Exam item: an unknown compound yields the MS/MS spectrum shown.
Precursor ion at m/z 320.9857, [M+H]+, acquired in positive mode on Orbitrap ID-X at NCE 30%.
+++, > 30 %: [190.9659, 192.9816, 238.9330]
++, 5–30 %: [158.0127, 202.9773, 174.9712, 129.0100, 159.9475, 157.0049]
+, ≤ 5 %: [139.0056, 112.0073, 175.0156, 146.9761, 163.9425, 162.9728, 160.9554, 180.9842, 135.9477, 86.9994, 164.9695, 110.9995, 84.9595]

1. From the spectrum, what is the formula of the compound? C11H10Cl2N2O3S
2. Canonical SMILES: COc1cc(Cl)c(S(=O)(=O)n2ccc(C)n2)cc1Cl
